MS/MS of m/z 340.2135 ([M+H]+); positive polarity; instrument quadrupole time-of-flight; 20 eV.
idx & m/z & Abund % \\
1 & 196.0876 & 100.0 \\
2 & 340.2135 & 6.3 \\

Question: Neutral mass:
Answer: 339.2059
Question: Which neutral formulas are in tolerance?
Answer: C19H25N5O (+0.9 ppm), C17H30N3O2P (-4.0 ppm), C14H31FN3O3P (-7.3 ppm), C13H30ClN5O3 (+7.4 ppm), C12H30N5O4P (+7.9 ppm); 23 CHNOPSFCl formulas within 10 ppm
Question: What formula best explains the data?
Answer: C19H25N5O
Question: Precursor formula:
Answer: C19H26N5O+
Question: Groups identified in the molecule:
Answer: secondary amine, tertiary amine, nitrile, benzene ring, morpholine, pyrazole
Question: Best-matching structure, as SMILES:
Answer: CC(NCc1cn(C)nc1-c1ccc(C#N)cc1)C1CN(C)CCO1
